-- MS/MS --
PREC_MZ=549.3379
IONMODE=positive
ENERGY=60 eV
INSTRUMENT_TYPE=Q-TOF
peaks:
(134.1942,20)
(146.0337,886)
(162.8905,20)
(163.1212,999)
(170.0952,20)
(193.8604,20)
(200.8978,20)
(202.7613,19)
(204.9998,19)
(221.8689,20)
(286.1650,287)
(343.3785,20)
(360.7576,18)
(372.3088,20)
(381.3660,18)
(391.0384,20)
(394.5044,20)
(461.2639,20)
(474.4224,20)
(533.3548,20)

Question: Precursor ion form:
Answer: [2M+Na]+
Question: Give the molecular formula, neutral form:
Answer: C13H21N5O
Question: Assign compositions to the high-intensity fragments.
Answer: 286.1650 C13H21N5NaO+; 163.1212 C8H16N2Na+; 146.0337 C7H4N3O+
Question: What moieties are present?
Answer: tertiary amine; urea; piperazine; pyrazole
Question: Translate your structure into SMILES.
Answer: C1(CN2CCN(C(=O)Nc3ccn(C)n3)CC2)CC1
